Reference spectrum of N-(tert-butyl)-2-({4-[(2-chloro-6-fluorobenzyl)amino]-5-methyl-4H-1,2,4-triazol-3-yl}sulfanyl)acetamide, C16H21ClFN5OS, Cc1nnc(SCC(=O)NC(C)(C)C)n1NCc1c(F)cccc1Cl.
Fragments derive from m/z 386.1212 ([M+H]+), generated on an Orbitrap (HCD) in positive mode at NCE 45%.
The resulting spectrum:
mz,intensity
116.027,87
128.027,217
143.006,35
146.038,38
156.023,532
158.017,999
173.049,81
313.034,60
